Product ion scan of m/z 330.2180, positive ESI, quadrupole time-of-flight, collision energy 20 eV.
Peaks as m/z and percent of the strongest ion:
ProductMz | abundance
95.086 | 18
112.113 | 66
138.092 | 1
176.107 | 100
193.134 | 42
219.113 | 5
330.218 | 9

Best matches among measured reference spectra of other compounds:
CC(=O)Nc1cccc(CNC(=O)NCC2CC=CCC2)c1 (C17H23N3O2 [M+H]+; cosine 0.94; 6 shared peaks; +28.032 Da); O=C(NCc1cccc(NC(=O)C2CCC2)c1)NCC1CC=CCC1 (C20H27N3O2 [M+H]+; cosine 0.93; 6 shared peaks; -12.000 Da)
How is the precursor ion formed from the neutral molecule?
[M+H]+
Candidate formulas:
C12H27N9S (-0.9 ppm), C19H27N3O2 (+1.2 ppm), C14H30F3N3S (-1.6 ppm); 20 CHNOPSFCl formulas within 10 ppm
Which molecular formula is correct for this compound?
C19H27N3O2
Write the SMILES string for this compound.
CC(C)C(=O)Nc1cccc(CNC(=O)NCC2CC=CCC2)c1
Assigned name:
N-{3-[({[(cyclohex-3-en-1-yl)methyl]carbamoyl}amino)methyl]phenyl}-2-methylpropanamide
